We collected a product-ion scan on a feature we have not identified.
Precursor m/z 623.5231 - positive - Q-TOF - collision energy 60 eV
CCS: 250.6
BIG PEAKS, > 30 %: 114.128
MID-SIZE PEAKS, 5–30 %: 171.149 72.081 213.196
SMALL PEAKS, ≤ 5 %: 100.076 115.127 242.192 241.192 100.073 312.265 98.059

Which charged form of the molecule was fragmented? [2M+H]+
Theoretical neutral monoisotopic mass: 311.2573
Which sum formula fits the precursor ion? C34H67N6O4+
Which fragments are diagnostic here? 72.081 = valine immonium
Which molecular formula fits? C17H33N3O2
Index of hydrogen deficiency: 3
Which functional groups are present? amide; secondary amine; pyrrolidine
Resolved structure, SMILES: CNC(CC(C)(C)C)C(=O)NC(C(=O)N1CCCC1)C(C)C
